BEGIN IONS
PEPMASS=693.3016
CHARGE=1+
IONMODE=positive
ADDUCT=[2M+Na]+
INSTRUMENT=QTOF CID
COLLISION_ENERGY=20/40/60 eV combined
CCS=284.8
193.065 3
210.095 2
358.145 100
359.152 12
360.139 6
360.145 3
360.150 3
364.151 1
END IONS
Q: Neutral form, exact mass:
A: 335.1555
Q: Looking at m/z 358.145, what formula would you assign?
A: C18H25NNaO3S+
Q: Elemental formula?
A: C18H25NO3S
Q: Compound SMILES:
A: C1(NC(=O)c2csc(C3CCCCC3)c2)CCC(C(=O)O)CC1
